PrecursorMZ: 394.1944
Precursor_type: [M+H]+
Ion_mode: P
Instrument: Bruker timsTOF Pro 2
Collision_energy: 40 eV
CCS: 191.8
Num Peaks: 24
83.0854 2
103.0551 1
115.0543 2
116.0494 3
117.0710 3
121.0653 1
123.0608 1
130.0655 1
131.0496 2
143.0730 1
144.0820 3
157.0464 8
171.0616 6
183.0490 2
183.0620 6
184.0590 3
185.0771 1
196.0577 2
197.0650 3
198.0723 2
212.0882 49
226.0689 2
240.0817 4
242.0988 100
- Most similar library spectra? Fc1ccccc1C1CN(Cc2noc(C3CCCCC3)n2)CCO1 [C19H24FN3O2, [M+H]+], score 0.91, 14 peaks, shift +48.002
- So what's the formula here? C20H25F2N3O3
- What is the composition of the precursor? C20H26F2N3O3+
- SMILES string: FC(F)Oc1cccc(C2CN(Cc3noc(C4CCCCC4)n3)CCO2)c1
